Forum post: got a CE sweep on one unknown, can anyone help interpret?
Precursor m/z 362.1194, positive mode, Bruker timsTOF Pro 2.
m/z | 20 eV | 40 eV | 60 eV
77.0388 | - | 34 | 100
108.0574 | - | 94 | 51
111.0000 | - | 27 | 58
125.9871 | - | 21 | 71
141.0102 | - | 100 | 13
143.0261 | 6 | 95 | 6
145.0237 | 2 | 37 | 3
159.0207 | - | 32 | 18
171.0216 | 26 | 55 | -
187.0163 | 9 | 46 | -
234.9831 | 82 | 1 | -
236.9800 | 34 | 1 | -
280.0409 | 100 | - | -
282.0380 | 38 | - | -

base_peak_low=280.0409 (C10H15ClNO4S+); base_peak_high=77.0388 (C6H5+)
- By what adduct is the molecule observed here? [M+H]+
- Which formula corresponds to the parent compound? C16H24ClNO4S
- Structure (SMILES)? CCN(C1CCCCC1)S(=O)(=O)c1cc(OC)c(Cl)cc1OC
- Assigned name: 4-chloro-N-cyclohexyl-N-ethyl-2,5-dimethoxybenzene-1-sulfonamide
